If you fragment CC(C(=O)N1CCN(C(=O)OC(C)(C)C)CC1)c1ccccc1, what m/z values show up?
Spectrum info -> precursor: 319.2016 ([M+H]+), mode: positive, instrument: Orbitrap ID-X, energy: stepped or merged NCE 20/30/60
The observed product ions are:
strong (>30%): 105.0696 87.0914 219.1492 263.1390
medium (5-30%): 131.0813 113.0707
weak (<5%): 167.0852
